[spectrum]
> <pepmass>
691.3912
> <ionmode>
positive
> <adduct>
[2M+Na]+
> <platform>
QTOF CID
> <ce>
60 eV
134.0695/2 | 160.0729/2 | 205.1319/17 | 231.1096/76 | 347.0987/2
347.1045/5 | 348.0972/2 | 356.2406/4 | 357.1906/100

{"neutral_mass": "334.2005", "formula": "C17H26N4O3", "fragments": "357.1906 C17H26N4NaO3+, 205.1319 C10H18N2NaO+", "smiles": "CCc1onc(C)c1NC(=O)NC1(C(=O)NCC2CC2)CCCC1"}
